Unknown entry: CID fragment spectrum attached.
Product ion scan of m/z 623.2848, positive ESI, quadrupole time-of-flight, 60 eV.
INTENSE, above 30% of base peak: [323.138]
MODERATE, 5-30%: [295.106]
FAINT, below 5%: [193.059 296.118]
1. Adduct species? [2M+Na]+
2. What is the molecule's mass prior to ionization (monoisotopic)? 300.1474
3. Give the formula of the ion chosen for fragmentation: C34H40N4NaO6+
4. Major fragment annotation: 295.106 C15H16N2NaO3+
5. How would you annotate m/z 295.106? C15H16N2NaO3+
6. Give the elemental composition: C17H20N2O3
7. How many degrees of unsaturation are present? 9
8. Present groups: amide; imide; benzene ring
9. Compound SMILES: N(C(=O)CCN1C(=O)CCC1=O)C1(c2ccccc2)CCC1
10. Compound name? 3-(2,5-dioxopyrrolidin-1-yl)-N-(1-phenylcyclobutyl)propanamide
